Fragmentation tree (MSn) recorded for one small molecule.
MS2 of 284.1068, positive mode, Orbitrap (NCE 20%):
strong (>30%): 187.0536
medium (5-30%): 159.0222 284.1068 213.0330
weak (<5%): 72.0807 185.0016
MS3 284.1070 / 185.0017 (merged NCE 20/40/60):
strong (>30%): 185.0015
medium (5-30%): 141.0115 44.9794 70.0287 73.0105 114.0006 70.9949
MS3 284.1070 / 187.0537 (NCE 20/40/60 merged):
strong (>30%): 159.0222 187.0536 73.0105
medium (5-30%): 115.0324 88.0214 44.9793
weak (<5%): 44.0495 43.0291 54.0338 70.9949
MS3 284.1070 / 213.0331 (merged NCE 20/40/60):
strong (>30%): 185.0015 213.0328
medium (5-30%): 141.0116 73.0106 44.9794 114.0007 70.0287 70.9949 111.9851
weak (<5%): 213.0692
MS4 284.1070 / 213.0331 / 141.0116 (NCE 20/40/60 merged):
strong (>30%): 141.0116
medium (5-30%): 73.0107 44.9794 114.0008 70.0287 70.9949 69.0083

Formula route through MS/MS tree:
C12H18N3O3S+, minus C6H13N gives C6H5N2O3S+
C12H18N3O3S+, minus C5H7NO gives C7H11N2O2S+
C12H18N3O3S+, minus C4H9N gives C8H9N2O3S+, minus C3H4O2 gives C5H5N2OS+
Adduct	[M+H]+
Formula	C12H17N3O3S
Smiles	CCOC(=O)c1sc(NC(=O)NCC2CC2)nc1C
